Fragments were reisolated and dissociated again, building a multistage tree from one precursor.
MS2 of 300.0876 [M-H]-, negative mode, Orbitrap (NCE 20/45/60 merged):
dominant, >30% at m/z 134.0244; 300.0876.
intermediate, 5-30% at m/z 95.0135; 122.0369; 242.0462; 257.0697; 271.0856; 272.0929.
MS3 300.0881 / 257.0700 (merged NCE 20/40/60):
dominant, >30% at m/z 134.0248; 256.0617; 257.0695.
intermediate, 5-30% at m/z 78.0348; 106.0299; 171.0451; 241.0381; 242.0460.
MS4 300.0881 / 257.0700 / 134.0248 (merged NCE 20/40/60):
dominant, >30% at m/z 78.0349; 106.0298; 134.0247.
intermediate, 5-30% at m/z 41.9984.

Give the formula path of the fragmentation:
C16H14NO5-, minus C2H3O gives C14H11NO4-, minus C7H7O2 gives C7H4NO2-
Formula: C16H15NO5
Smiles: COc1cc(OC)cc(C(=O)Nc2ccc3c(c2)OCO3)c1
